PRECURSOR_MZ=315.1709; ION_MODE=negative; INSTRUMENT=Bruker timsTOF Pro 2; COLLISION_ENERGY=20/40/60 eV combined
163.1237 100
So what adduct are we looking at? [M-H]-
Mass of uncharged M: 316.1787
Candidate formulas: C16H26F2N2S (-0.9 ppm), C18H24N2O3 (-1.6 ppm), C18H27ClF2 (+3.9 ppm); 25 CHNOPSFCl formulas within 10 ppm
Which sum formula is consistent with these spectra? C18H24N2O3
Which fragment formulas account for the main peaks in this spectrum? 163.1237 C10H15N2-
Determine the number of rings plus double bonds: 8
Compound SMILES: CN(C)CCc1ccc(NC(=O)C2(C(=O)O)CC=CCC2)cc1
